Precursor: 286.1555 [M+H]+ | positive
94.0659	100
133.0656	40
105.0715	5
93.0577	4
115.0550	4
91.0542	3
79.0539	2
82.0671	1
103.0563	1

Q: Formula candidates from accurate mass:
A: C11H22F3N3S (-1.5 ppm), C16H19N3O2 (+1.7 ppm), C8H24ClN7S (-7.1 ppm), C12H25ClFNO3 (-8.7 ppm); 20 CHNOPSFCl formulas within 10 ppm
Q: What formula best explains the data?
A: C16H19N3O2
Q: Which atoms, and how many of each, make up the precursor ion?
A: C16H20N3O2+
Q: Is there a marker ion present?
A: 91.0542 = benzyl/tropylium
Q: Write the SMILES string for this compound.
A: Cn1cccc1CNC(=O)NC1c2ccccc2CC1O
Q: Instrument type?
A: Bruker timsTOF Pro 2
Q: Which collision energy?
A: 40 eV
Q: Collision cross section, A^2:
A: 161.9
